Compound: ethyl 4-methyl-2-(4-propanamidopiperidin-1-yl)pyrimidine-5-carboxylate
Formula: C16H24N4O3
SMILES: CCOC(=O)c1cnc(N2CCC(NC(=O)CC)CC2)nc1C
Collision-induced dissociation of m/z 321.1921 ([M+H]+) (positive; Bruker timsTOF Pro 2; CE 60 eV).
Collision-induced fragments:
x = { 93.0457,94.0296,119.0245,120.0562,121.0403,136.0512,137.0362,146.0723,148.0514,154.0620,166.0619,174.0670,178.0622,192.0777,204.0778,220.1090 };
h = { 7,12,6,6,5,6,15,21,40,5,100,17,6,71,5,18 };
ann = ["C5H5N2+","","C6H3N2O+","C6H6N3+","C6H5N2O+","C6H6N3O+","C6H5N2O2+","C8H8N3+","C7H6N3O+","","C7H8N3O2+","C9H8N3O+","C8H8N3O2+","C9H10N3O2+","C10H10N3O2+","C11H14N3O2+"]
